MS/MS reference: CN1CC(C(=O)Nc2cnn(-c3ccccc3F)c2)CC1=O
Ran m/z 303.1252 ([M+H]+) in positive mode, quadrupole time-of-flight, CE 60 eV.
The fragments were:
70.066 (10) | 95.030 (16) | 97.045 (10) | 98.061 (34) | 104.050 (6) | 107.030 (9) | 109.045 (9) | 122.041 (45) | 124.056 (100) | 131.061 (20) | 134.040 (27) | 149.051 (10) | 151.067 (30) | 158.071 (11) | 161.052 (15) | 178.078 (24)
Ion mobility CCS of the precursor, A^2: 176.1
